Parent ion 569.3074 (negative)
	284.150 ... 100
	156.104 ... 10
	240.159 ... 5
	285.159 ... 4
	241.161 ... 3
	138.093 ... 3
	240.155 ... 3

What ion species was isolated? [2M-H]-. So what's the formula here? C14H23NO5. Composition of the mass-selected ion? C28H45N2O10-. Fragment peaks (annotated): 284.150 C14H22NO5-, 240.159 C13H22NO3-, 156.104 C8H14NO2-, 138.093 C8H12NO-. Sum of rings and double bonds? 4. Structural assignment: CC(OCC1CCCO1)C(=O)N1CCCC(C(=O)O)C1. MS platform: Bruker timsTOF Pro 2. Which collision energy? 20/40/60 eV combined. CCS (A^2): 234.8.
